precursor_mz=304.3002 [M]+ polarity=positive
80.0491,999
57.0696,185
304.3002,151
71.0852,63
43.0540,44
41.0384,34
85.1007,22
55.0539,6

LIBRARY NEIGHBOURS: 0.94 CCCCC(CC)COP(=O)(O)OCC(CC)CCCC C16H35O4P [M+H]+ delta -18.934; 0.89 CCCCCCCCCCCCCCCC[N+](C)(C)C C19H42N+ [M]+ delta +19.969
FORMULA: C21H38N+
FRAGMENTS: 80.0491 C5H6N+; 71.0852 C5H11+; 57.0696 C4H9+
SMILES: CCCCCCCCCCCCCCCC[n+]1ccccc1
NAME: Cetylpyridinium
INSTRUMENT: Orbitrap ID-X
COLLISION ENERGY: NCE 45%
